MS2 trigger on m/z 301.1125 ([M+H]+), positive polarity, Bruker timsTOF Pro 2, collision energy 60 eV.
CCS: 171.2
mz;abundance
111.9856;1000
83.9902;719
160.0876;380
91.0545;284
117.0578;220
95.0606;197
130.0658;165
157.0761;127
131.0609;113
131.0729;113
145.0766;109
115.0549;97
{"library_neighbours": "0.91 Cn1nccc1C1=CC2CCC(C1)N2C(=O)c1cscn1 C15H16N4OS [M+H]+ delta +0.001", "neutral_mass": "300.1045", "candidate_formulas": "C15H16N4OS (+2.5 ppm), C20H13FN2 (-3.5 ppm), C14H18ClFN2O2 (+3.8 ppm), C11H24O5S2 (-4.3 ppm); 43 CHNOPSFCl formulas within 10 ppm", "formula": "C15H16N4OS", "fragments": "160.0876 C9H10N3+; 157.0761 C10H9N2+; 131.0609 C8H7N2+; 130.0658 C9H8N+; 117.0578 C8H7N+; 111.9856 C4H2NOS+; 91.0545 C7H7+; 83.9902 C3H2NS+", "smiles": "Cn1nccc1C1=CC2CCC(C1)N2C(=O)c1ccsn1", "name": "3-(1-methyl-1H-pyrazol-5-yl)-8-(1,2-thiazole-3-carbonyl)-8-azabicyclo[3.2.1]oct-2-ene"}
